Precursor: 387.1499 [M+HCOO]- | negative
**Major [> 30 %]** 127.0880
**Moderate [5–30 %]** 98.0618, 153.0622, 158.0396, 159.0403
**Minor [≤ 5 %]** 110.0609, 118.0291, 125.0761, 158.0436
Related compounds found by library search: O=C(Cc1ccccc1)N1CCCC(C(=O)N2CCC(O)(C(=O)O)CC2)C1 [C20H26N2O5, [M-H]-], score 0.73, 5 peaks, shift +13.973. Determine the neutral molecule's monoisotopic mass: 342.1503. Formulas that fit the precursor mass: C15H20F2N4O3 (+3.9 ppm), C10H18F4N8O (-6.6 ppm), C22H24ClF (-9.8 ppm), C7H19F5N8O2 (-10.0 ppm); 55 CHNOPSFCl formulas within 10 ppm. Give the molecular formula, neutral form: C15H20F2N4O3. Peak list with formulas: 127.0880 C6H11N2O-, 118.0291 C7H4NO-, 98.0618 C5H8NO-. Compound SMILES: CC1CCNC(=O)C1NC(=O)NCc1ccnc(OCC(F)F)c1. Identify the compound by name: 1-{[2-(2,2-difluoroethoxy)pyridin-4-yl]methyl}-3-(4-methyl-2-oxopiperidin-3-yl)urea. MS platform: Bruker timsTOF Pro 2. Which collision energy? 60 eV. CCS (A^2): 195.3.
